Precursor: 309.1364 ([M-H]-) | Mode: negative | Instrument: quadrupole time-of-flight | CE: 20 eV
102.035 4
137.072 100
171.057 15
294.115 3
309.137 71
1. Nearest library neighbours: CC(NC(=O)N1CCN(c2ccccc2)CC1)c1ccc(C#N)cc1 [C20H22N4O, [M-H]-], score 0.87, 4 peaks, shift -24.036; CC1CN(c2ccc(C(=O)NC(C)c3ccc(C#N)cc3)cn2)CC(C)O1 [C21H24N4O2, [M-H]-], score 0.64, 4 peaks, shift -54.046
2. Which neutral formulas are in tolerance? C14H19FN4O3 (-1.4 ppm), C8H20FN8O2P (+1.9 ppm), C17H18N4O2 (+2.3 ppm), C12H18F4N4O (+6.5 ppm); 32 CHNOPSFCl formulas within 10 ppm
3. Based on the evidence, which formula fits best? C17H18N4O2
4. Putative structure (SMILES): N(C(=O)c1ccc(=O)n(CCC)n1)C(C)c1ccc(C#N)cc1
5. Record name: N-[1-(4-cyanophenyl)ethyl]-6-oxo-1-propyl-1,6-dihydropyridazine-3-carboxamide
